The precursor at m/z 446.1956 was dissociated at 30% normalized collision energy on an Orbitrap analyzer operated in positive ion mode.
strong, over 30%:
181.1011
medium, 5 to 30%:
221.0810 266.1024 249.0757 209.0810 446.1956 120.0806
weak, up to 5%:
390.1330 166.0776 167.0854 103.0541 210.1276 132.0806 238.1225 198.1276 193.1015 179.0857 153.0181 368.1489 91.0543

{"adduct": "[M+H]+", "neutral_mass": "445.1889", "candidate_formulas": "C27H27NO5 (-1.3 ppm), C12H31N9O5S2 (-1.4 ppm), C12H25F6N7O4 (+2.5 ppm); 77 CHNOPSFCl formulas within 5 ppm", "formula": "C27H27NO5", "fragments": "266.1024 C13H16NO5+; 221.0810 C12H13O4+; 181.1011 C14H13+", "groups": "amide; ketone; phenol; benzene ring", "smiles": "CC1(C)CC(=O)c2c(O)cc(OCC(=O)NCC(c3ccccc3)c3ccccc3)cc2O1", "name": "N-(2,2-diphenylethyl)-2-[(5-hydroxy-2,2-dimethyl-4-oxo-3,4-dihydro-2H-chromen-7-yl)oxy]acetamide"}
